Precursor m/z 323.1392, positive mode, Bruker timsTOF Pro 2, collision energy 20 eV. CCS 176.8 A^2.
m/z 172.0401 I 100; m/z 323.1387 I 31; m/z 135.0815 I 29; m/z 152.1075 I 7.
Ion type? [M+H]+. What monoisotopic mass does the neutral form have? 322.1317. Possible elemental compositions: C19H18N2O3 (+0.6 ppm), C12H15FN8O2 (+5.4 ppm), C11H22F4N2O2S (-5.9 ppm), C14H24FO5P (-8.1 ppm); 49 CHNOPSFCl formulas within 10 ppm. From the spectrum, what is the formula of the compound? C19H18N2O3. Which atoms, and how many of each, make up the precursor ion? C19H19N2O3+. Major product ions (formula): 172.0401 C10H6NO2+, 152.1075 C9H14NO+, 135.0815 C9H11O+. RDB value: 12. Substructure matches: amide, methoxy, benzene ring, pyridine. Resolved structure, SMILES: COc1ccc(CCNC(=O)c2c[nH]c(=O)c3ccccc23)cc1.
